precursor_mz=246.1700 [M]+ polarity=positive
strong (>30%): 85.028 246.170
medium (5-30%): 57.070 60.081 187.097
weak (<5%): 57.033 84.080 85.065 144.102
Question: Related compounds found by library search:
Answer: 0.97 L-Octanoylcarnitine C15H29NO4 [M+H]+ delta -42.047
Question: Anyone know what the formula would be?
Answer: C12H24NO4+
Question: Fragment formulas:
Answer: 187.097 C9H15O4+, 85.028 C4H5O2+, 60.081 C3H10N+, 57.070 C4H9+, 57.033 C3H5O+
Question: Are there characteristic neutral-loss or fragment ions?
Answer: 85.028 = acylcarnitine marker; 60.081 = protonated trimethylamine; 57.070 = butyl cation
Question: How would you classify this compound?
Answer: Quaternary ammonium salts
Question: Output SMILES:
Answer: CC(C)CC(=O)OC(CC(=O)O)C[N+](C)(C)C
Question: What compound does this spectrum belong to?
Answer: isovaleryl-l-carnitine
Question: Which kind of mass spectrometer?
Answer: Orbitrap ID-X
Question: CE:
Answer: merged NCE 20/30/60
